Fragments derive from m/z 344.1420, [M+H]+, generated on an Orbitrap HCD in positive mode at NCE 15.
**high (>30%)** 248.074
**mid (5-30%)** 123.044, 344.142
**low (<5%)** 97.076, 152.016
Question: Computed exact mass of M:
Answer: 343.1354
Question: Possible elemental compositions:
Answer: C18H21N3O2S (-2.1 ppm), C10H23ClFN7OS (-2.9 ppm), C13H24F2NO5P (-3.8 ppm), C26H17N (-4.0 ppm); 32 CHNOPSFCl formulas within 5 ppm
Question: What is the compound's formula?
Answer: C18H21N3O2S
Question: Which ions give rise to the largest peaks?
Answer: 248.074 C13H14NO2S+, 123.044 C7H7O2+
Question: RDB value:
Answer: 10
Question: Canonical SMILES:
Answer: Cc1cc(C)n(C(CNC(=O)c2cc(C)oc2C)c2cccs2)n1
